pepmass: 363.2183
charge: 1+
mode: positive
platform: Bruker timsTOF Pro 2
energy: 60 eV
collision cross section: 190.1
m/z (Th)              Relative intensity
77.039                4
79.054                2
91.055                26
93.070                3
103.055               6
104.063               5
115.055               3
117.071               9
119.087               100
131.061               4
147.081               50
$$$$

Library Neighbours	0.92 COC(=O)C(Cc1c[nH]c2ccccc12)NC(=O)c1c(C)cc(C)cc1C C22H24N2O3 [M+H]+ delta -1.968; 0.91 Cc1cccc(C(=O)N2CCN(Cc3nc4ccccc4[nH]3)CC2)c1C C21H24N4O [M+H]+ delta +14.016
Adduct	[M+H]+
Neutral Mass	362.2107
Formula	C22H26N4O
Smiles	C1CN(Cc2nc3ccccc3[nH]2)CCN1C(=O)c1c(C)cc(C)cc1C
Name	2-{[4-(2,4,6-trimethylbenzoyl)piperazin-1-yl]methyl}-1H-1,3-benzodiazole
